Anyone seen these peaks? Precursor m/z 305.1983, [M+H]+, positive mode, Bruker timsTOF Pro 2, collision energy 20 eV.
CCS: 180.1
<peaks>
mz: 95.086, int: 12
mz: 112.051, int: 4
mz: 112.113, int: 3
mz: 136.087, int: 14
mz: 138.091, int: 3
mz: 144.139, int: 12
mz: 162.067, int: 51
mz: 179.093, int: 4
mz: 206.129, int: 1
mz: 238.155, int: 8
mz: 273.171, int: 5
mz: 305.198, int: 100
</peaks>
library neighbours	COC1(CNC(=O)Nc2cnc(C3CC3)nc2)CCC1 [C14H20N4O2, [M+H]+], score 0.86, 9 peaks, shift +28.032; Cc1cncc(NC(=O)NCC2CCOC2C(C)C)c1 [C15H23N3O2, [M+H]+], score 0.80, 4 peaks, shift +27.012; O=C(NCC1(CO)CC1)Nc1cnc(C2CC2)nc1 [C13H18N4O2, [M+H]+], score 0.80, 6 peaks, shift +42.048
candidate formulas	C13H25FN4O3 (-0.1 ppm), C16H24N4O2 (+3.6 ppm), C15H28O6 (+8.0 ppm); 14 CHNOPSFCl formulas within 10 ppm
formula	C16H24N4O2
precursor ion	C16H25N4O2+
fragments	273.171 C15H21N4O+; 162.067 C8H8N3O+; 144.139 C8H18NO+; 136.087 C7H10N3+; 95.086 C7H11+
groups	methoxy, urea, pyrimidine
smiles	COCCC1(CNC(=O)Nc2cnc(C3CC3)nc2)CCC1
